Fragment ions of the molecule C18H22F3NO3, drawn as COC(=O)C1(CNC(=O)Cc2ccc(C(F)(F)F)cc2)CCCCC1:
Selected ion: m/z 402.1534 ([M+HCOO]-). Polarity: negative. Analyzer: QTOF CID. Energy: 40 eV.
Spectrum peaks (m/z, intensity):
strong (>30%): 159.0431 [C8H6F3-]
medium (5-30%): 324.1198 [C17H17F3NO2-]
weak (<5%): 185.0248 185.0195
CCS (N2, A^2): 190.6
